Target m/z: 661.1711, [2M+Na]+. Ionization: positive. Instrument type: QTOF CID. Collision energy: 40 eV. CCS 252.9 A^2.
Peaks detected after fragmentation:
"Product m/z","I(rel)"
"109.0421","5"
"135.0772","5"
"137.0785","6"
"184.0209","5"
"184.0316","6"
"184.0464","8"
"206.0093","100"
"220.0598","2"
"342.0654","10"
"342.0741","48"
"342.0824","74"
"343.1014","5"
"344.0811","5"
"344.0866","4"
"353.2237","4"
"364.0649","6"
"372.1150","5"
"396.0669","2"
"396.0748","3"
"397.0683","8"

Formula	C14H14FN5OS
Smiles	CCC(Sc1nnc2nc(O)c(C)nn12)c1ccc(F)cc1
